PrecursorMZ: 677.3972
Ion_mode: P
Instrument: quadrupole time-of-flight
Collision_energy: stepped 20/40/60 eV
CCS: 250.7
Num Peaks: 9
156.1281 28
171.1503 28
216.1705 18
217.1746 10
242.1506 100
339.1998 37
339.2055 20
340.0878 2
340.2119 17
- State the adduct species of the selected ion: [2M+H]+
- Chemical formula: C16H26N4O4
- Write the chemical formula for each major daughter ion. 242.1506 C11H20N3O3+, 216.1705 C10H22N3O2+, 171.1503 C9H19N2O+
- Translate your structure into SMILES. CC(O)CN1CCN(CC(=O)NC(=O)NCc2ccco2)C(C)C1
